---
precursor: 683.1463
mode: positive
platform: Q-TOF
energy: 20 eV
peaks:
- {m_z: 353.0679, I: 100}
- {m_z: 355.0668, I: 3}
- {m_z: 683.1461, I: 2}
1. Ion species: [2M+Na]+
2. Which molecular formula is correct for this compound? C14H16ClFN2O4
